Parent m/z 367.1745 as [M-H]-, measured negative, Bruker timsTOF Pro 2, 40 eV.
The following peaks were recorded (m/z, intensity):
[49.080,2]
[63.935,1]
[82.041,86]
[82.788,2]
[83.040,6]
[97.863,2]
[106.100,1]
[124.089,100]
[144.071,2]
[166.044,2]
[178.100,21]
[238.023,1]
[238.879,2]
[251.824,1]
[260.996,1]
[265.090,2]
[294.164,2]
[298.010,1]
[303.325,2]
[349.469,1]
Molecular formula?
C18H23F3N4O
2D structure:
FC(F)(F)c1ccc(CN(C)C(C)C(=O)Nc2ccnn2C(C)C)cc1
